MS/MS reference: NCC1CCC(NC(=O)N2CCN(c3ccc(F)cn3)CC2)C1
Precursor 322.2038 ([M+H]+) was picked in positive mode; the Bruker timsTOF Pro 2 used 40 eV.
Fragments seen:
139.067	999 C7H8FN2+
182.109	322 C9H13FN3+
165.083	62 C9H10FN2+
81.070	61 C6H9+
141.103	60 C7H13N2O+
124.077	39 C7H10NO+
208.089	26 C10H11FN3O+
Collision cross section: 182.4
